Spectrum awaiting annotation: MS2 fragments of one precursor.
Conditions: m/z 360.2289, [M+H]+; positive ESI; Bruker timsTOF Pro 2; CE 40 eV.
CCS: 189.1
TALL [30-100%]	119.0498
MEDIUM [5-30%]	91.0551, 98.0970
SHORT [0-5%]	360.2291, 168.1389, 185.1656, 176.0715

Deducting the [M+H]+ adduct from the precursor gives 360.2289 - 1.0073 = 359.2216 Da.
Elemental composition C20H29N3O3 (+2.0 ppm, RDBE 8), picked from 28 formulas within 10 ppm.
Fragment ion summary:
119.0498 C8H7O+, loss of C12H23N3O2
98.0970 C6H12N+, loss of C14H18N2O3
91.0551 C7H7+, loss of C13H23N3O3
Proposed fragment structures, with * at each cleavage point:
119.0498 *C(=O)c1ccccc1C
98.0970 *CN1CCC(*)CC1
91.0551 *c1ccccc1C
This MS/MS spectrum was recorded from Cc1ccccc1C(=O)NCC(=O)NC1CCN(CC2CCOC2)CC1, which has the formula C20H29N3O3.
WARNING: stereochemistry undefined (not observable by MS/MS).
